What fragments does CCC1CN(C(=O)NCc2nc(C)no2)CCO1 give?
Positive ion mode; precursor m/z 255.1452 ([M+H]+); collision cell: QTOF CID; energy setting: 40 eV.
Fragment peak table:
[(70.029,1.000) "C3H4NO+"|(72.045,0.169) "C3H6NO+"|(73.067,0.031) "C4H9O+"|(74.060,0.035) "C3H8NO+"|(83.024,0.091) "C3H3N2O+"|(97.040,0.038) "C4H5N2O+"|(100.039,0.036) "C4H6NO2+"|(108.056,0.030)|(116.107,0.180) "C6H14NO+"|(118.066,0.103)|(140.043,0.029)|(142.086,0.094) "C7H12NO2+"|(159.093,0.045)]
Ion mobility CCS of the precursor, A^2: 159.7
